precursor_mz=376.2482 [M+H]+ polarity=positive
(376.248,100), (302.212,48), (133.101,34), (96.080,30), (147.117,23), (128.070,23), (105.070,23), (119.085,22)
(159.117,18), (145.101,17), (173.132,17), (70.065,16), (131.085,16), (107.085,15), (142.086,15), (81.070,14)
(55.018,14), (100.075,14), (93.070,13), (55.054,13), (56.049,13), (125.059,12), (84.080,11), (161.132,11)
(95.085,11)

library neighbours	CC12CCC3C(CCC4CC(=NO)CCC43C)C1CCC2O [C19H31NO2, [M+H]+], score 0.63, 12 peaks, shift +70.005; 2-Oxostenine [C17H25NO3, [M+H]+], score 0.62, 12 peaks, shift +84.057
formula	C22H33NO4
fragments	302.212 C19H28NO2+, 147.117 C11H15+, 133.101 C10H13+, 128.070 C6H10NO2+, 96.080 C6H10N+
class	Stemona alkaloids
smiles	CCC1C2CCCCN3C(C4CC(C)C(=O)O4)CC(C4C(C)C(=O)OC14)C23
instrument	Orbitrap ID-X
collision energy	NCE 60
